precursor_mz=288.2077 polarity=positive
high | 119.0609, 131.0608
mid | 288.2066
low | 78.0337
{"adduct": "[M+H]+", "candidate_formulas": "C17H25N3O (+2.3 ppm), C15H30NO2P (-3.5 ppm), C10H22FN9 (+7.7 ppm), C14H29N3OS (-9.4 ppm); 8 CHNOPSFCl formulas within 10 ppm", "formula": "C17H25N3O", "smiles": "CC(C)(C)C1OCCC1CNCc1cccc2nccn12", "instrument": "Bruker timsTOF Pro 2", "collision_energy": "40 eV", "ccs": "172.2"}
